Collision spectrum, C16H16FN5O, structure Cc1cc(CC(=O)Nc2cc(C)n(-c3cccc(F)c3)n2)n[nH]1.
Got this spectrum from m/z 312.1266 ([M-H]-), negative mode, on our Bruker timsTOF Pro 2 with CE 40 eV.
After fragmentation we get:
95.0618 | 100.0 C5H7N2-
121.0409 | 13.6 C6H5N2O-
93.0471 | 7.1
216.0577 | 7.0 C11H7FN3O-
122.0357 | 4.6 C5H4N3O-
